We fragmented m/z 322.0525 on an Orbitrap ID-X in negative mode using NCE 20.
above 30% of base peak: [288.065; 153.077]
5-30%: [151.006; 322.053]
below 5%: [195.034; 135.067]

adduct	[M-H]-
fragments	153.077 C6H9N4O-
formula	C13H14ClN5OS
groups	amide, aniline nitrogen, benzene ring, pyrazole, aryl chloride
smiles	Cc1nn(C)cc1C(=O)NNC(=S)Nc1ccc(Cl)cc1
